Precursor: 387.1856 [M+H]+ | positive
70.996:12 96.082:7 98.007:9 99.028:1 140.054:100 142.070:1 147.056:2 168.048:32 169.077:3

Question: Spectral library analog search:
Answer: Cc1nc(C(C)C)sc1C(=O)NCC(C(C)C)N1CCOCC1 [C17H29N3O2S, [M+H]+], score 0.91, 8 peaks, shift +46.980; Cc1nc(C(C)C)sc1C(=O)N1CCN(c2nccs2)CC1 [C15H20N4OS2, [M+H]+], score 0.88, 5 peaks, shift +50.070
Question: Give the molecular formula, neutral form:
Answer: C20H26N4O2S
Question: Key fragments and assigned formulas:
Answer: 168.048 C8H10NOS+, 140.054 C7H10NS+, 98.007 C4H4NS+, 96.082 C6H10N+
Question: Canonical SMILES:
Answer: Cc1nc(C(C)C)sc1C(=O)Nc1ccccc1N1CCC(C(N)=O)CC1
Question: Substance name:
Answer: 1-{2-[4-methyl-2-(propan-2-yl)-1,3-thiazole-5-amido]phenyl}piperidine-4-carboxamide
Question: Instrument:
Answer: Bruker timsTOF Pro 2
Question: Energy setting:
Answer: 60 eV
Question: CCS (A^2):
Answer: 196.4
